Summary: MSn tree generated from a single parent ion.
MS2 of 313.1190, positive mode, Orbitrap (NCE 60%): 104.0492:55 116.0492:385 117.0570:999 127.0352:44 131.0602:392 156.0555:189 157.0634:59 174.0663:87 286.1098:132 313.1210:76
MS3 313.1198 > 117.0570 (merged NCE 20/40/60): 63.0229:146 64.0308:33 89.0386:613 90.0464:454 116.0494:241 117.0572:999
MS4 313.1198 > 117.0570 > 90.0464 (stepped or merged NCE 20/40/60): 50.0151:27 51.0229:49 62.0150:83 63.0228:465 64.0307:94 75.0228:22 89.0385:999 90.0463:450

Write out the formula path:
C18H13N6+ -(C10H6N5)-> C8H7N+ -(CHN)-> C7H6+
Question: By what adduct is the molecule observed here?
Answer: [M+H]+
Question: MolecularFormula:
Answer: C18H12N6
Question: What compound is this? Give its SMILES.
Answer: c1cncc(-c2ccnc3nc(-c4c[nH]c5ccccc45)nn23)c1
Question: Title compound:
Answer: 2-(1H-indol-3-yl)-7-(pyridin-3-yl)[1,2,4]triazolo[1,5-a]pyrimidine
